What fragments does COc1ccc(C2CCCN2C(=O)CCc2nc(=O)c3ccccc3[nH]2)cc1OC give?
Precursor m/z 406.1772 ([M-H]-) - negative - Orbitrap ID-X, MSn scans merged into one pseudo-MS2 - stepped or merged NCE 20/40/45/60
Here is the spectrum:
[MZ:41.9984 | RelativeIntensity:18 | assignment:CNO-; MZ:52.0192 | RelativeIntensity:7 | assignment:C3H2N-; MZ:144.0327 | RelativeIntensity:3 | assignment:C8H4N2O-; MZ:145.0408 | RelativeIntensity:3 | assignment:C8H5N2O-; MZ:169.0407 | RelativeIntensity:2; MZ:171.0563 | RelativeIntensity:100 | assignment:C10H7N2O-; MZ:175.0636 | RelativeIntensity:3 | assignment:C10H9NO2-; MZ:199.0511 | RelativeIntensity:30 | assignment:C11H7N2O2-; MZ:406.1776 | RelativeIntensity:11 | assignment:C23H24N3O4-]
